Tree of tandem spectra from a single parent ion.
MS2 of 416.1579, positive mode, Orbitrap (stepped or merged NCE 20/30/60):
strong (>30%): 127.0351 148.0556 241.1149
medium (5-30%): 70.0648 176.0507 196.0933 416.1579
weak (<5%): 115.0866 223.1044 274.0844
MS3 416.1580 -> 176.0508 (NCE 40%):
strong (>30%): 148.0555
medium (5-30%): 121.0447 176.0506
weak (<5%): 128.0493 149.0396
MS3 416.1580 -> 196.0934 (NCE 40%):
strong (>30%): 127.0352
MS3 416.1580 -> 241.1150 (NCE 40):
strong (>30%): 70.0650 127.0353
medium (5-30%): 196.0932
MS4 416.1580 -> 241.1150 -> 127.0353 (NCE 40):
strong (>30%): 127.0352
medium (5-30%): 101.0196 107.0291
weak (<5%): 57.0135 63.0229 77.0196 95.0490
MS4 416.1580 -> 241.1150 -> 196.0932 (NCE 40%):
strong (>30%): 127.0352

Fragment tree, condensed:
C22H21F3N3O2+ -(C12H14F2N2O)-> C10H7FNO+
C22H21F3N3O2+ -(C11H9FN2O2)-> C11H12F2N+
C22H21F3N3O2+ -(C10H6FNO)-> C12H15F2N2O+ -(C5H10N2O)-> C7H5F2+
C22H21F3N3O2+ -(C10H6FNO)-> C12H15F2N2O+ -(CH3NO)-> C11H12F2N+
Precursor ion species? [M+H]+
From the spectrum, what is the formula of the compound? C22H20F3N3O2
Structure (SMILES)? O=C(Cc1c[nH]c2ccc(F)cc12)NC1CCCN(Cc2ccc(F)cc2F)C1=O
